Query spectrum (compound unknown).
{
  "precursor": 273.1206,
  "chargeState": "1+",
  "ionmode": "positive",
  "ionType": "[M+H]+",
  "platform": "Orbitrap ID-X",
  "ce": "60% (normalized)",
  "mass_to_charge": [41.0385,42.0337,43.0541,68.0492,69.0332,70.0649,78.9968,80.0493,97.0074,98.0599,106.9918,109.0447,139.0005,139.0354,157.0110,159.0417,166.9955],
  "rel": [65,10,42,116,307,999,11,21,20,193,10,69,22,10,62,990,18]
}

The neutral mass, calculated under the [M+H]+ assumption, is 273.1206 - 1.0073 = 272.1133 Da.
Mass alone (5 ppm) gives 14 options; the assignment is C13H15F3N2O, error -1.2 ppm, RDBE 6.
Formulas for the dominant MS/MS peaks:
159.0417 C8H6F3+, loss of C5H10N2O
98.0599 C5H8NO+, loss of C8H8F3N
70.0649 C4H8N+, loss of C9H8F3NO; pyrrolinium (proline/pyrrolidine immonium)
69.0332 C4H5O+, loss of C9H11F3N2
68.0492 C4H6N+, loss of C9H10F3NO
Interpreted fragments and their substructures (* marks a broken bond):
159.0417 *Cc1cccc(C(F)(F)F)c1
98.0599 *C(=O)C1CCNC1
70.0649 *C1CCNC1
68.0492 *C1CCNC1
What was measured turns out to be O=C(NCc1cccc(C(F)(F)F)c1)C1CCNC1, i.e. C13H15F3N2O.
